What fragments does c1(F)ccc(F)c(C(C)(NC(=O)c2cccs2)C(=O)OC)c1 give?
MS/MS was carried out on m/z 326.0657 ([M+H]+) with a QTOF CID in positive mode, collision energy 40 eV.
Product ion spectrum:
TALL [above 30% of base peak] | 110.9906
MEDIUM [5-30%] | 128.0171 139.0361 [C8H5F2+] 171.0621 [C9H9F2O+]
SHORT [below 5%] | 82.9960
